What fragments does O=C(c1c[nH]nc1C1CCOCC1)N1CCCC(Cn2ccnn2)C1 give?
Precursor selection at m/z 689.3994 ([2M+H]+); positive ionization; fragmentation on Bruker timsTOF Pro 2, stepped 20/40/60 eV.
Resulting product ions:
345.2046 100 C17H25N6O2+
276.1716 6 C15H22N3O2+
179.0816 42 C9H11N2O2+
167.1294 59 C8H15N4+
151.0865 2 C8H11N2O+
133.0769 12 C8H9N2+
CCS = 264.3
